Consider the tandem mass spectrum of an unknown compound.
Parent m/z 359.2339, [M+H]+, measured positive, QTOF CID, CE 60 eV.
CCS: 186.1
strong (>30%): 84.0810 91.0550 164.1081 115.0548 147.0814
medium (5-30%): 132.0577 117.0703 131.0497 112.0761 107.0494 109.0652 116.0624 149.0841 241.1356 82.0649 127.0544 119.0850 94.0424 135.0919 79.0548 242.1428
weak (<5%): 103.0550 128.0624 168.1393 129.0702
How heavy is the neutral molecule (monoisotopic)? 358.2256. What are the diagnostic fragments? 84.0810 = tetrahydropyridinium (piperidine type). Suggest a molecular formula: C21H30N2O3. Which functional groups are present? amide; methoxy; benzene ring; piperidine. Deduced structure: COc1cccc(C2(NC(=O)C3CCCN(C(=O)C(C)(C)C)C3)CC2)c1.
